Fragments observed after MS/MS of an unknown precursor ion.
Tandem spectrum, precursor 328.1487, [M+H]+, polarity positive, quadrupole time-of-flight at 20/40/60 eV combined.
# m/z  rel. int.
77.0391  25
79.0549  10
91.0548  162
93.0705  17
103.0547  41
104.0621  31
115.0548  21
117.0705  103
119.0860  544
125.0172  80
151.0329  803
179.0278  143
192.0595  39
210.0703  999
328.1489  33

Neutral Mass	327.1405
Precursor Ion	C18H22N3OS+
Fragments	210.0703 C9H12N3OS+, 179.0278 C8H7N2OS+, 151.0329 C7H7N2S+, 119.0860 C9H11+, 91.0548 C7H7+
Diagnostic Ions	91.0548 = benzyl/tropylium; 77.0391 = phenyl
Formula	C18H21N3OS
Rdbe	10
Groups	amide; benzene ring; imidazole; thiazole
Smiles	Cc1cn2cc(CC(=O)N(C)C(C)c3ccccc3C)nc2s1
